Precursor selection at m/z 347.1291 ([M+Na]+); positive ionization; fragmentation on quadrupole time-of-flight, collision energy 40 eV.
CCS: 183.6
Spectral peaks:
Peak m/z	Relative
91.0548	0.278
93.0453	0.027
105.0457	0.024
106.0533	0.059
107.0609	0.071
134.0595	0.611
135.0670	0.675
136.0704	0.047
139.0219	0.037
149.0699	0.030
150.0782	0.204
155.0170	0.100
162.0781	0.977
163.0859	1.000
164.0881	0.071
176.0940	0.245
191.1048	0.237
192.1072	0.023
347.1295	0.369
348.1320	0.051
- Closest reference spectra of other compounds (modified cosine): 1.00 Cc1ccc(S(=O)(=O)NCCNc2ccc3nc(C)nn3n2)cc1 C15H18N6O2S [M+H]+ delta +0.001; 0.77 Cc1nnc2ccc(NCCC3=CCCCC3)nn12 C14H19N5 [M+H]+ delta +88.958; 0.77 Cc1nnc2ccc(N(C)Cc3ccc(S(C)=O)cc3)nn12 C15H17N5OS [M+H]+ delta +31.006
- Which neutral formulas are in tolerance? C20H21ClN2 (+1.7 ppm), C12H19F3N4O3 (-3.2 ppm), C18H17FN4O (+3.8 ppm), C13H23F2N2O3P (-4.8 ppm), C14H26Cl2N2O2 (+8.5 ppm); 43 CHNOPSFCl formulas within 10 ppm
- Formula: C18H17FN4O
- Which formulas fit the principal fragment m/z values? 163.0859 C9H11N2O+, 162.0781 C9H10N2O+, 134.0595 C8H8NO+
- Structure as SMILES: Cc1ccc(C#N)c(N2CCN(Cc3cccc(F)c3)C(=O)C2)n1
